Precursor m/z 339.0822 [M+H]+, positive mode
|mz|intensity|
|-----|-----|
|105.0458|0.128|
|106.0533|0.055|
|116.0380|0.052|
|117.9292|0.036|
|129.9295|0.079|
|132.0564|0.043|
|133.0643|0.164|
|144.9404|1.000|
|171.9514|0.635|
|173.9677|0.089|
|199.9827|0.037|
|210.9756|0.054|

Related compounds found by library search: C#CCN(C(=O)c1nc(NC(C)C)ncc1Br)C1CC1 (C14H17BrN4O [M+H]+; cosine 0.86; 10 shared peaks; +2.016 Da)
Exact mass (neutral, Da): 338.0742
Assigned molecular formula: C14H19BrN4O
Write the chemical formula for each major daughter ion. 199.9827 C6H7BrN3+; 173.9677 C4H5BrN3+; 171.9514 C4H3BrN3+; 132.0564 C7H6N3+; 116.0380 C7H4N2+
Q: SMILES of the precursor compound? C=CCN(C(=O)c1nc(NC(C)C)ncc1Br)C1CC1
Which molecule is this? 5-bromo-N-cyclopropyl-N-(prop-2-en-1-yl)-2-[(propan-2-yl)amino]pyrimidine-4-carboxamide
Which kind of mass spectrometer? Bruker timsTOF Pro 2
Energy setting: 60 eV
Collision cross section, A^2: 170.7
